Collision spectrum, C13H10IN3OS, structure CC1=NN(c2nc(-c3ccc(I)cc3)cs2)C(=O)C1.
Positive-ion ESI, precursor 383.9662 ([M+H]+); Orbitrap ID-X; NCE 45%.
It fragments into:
MAJOR (> 30 %): 174.0249 [C9H6N2S+], 161.0296 [C9H7NS+], 84.0443 [C4H6NO+]
MODERATE (5–30 %): 322.9919, 314.9452 [C10H8IN2S+], 287.9343 [C9H7INS+], 257.0618 [C13H11N3OS+], 229.0671 [C12H11N3S+], 228.0594 [C12H10N3S+], 224.0821, 200.0531, 188.0405 [C10H8N2S+], 134.0186, 96.0556, 42.0339 [C2H4N+]
MINOR (≤ 5 %): 43.0179 [C2H3O+]
